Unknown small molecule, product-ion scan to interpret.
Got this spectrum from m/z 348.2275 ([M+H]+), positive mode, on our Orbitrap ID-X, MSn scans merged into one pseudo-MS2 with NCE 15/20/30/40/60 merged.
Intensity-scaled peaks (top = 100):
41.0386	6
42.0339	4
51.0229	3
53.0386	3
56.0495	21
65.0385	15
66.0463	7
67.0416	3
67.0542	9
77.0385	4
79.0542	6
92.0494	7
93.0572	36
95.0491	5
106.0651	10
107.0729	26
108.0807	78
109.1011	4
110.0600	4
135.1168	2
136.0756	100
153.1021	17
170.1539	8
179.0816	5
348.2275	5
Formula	C19H29N3O3
Smiles	Cc1ccc(CNC(=O)NC2CCC3(CCOCC3)CC2)c(=O)n1C
